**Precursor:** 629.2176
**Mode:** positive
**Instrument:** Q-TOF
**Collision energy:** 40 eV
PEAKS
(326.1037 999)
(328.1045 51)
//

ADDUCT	[2M+Na]+
NEUTRAL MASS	303.1140
FORMULA	C13H21NO5S
FRAGMENTS	326.1037 C13H21NNaO5S+
